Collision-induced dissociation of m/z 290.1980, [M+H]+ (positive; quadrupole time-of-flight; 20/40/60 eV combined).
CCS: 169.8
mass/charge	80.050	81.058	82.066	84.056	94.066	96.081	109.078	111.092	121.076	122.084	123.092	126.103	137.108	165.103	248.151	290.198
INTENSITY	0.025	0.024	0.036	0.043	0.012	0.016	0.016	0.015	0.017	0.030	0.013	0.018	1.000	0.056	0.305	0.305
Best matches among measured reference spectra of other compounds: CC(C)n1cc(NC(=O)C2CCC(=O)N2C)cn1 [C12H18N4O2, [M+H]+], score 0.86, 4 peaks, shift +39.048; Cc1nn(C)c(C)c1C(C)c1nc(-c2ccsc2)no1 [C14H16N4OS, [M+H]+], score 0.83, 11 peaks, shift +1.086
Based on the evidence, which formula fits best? C15H23N5O
Determine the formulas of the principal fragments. 248.151 C12H18N5O+; 165.103 C9H13N2O+; 137.108 C8H13N2+; 84.056 C3H6N3+
Functional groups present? amide; pyrazole
Report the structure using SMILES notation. Cc1nn(C)c(C)c1C(C)C(=O)Nc1ccnn1C(C)C
Substance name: N-[1-(propan-2-yl)-1H-pyrazol-5-yl]-2-(1,3,5-trimethyl-1H-pyrazol-4-yl)propanamide
